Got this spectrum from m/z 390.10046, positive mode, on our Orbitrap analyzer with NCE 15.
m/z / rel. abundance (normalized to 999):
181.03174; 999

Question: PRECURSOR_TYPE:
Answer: [M+H]+
Question: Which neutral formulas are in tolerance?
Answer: C19H19NO6S (-0.3 ppm), C19H20Cl2F3N (+1.8 ppm), C16H20FNO7S (-3.3 ppm), C12H16F5N5O2S (-3.3 ppm), C13H20F4N3O2PS (-4.7 ppm); 73 CHNOPSFCl formulas within 5 ppm
Question: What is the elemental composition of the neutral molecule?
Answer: C19H19NO6S
Question: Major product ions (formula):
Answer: 181.03174 C9H9O2S+
Question: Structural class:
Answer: Benzenoids > Benzene and substituted derivatives > Anilides
Question: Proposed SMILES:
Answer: COC(=O)c1ccc(C(=O)OC)c(NC(=O)c2ccc(SC)cc2OC)c1
